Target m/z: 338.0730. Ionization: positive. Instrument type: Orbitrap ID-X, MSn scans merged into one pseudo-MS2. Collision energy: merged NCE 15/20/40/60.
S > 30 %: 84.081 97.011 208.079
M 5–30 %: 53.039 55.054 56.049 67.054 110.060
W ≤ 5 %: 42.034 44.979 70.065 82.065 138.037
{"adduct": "[M+H]+", "formula": "C15H16ClN3O2S", "smiles": "O=C(Cc1cccs1)N1CCCC(Oc2ncc(Cl)cn2)C1"}
